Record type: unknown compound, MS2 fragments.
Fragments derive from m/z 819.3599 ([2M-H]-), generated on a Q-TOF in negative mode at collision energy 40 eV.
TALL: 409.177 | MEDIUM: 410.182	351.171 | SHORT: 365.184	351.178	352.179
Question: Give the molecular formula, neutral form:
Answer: C23H26N2O5
Question: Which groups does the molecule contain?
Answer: carboxylic acid, amide, benzene ring
Question: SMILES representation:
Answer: CC(=O)N1CCc2ccccc2C1CC(=O)NCCc1ccc(OCC(=O)O)cc1
